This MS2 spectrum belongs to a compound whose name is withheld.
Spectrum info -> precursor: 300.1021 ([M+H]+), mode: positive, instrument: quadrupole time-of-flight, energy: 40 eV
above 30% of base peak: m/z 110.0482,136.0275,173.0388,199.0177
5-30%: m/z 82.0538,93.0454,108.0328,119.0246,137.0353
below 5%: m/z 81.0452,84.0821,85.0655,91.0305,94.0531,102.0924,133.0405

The [M+H]+ assignment implies a neutral mass of 300.1021 - 1.0073 = 299.0948 Da.
Taking C12H17N3O4S from the 41 candidates at 10 ppm (+2.8 ppm error, RDBE 6).
With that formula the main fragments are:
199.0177 C7H7N2O3S+, loss of C5H11NO
173.0388 C6H9N2O2S+, loss of C6H9NO2
119.0246 C6H3N2O+, loss of C6H15NO3S
110.0482 C5H6N2O+, loss of C7H12NO3S
93.0454 C5H5N2+, loss of C7H13NO4S
Final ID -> CS(=O)(=O)c1ccc(NC(=O)NCC2CCCO2)cn1 | C12H17N3O4S
